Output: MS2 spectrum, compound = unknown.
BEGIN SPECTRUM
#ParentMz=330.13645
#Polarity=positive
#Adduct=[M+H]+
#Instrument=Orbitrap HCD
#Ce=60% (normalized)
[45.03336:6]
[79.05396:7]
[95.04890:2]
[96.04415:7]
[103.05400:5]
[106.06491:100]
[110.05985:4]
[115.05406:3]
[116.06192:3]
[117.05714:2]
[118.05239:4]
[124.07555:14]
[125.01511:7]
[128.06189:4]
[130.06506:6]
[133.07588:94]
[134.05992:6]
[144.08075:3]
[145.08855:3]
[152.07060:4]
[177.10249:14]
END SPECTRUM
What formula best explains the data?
C18H20ClN3O
Notes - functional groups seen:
amide; secondary amine; benzene ring; pyridine; piperazine; aryl chloride
SMILES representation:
CCc1cccnc1C(=O)N1CCNCC1c1cccc(Cl)c1
